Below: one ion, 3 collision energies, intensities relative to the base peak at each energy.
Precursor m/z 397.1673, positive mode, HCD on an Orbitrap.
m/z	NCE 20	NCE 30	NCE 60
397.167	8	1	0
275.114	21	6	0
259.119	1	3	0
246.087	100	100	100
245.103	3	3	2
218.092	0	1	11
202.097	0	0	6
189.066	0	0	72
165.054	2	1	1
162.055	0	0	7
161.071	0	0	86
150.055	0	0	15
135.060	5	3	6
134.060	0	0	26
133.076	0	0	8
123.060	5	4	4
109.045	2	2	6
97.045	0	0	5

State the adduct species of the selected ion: [M+H]+. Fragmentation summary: 275.114 C13H15N4O3+, 246.087 C12H12N3O3+, 218.092 C11H12N3O2+, 189.066 C10H9N2O2+. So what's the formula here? C21H21FN4O3. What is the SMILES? CCc1c(C(=O)N2CCC2c2cccc(F)c2)cnc2c1c(=O)n(C)c(=O)n2C.
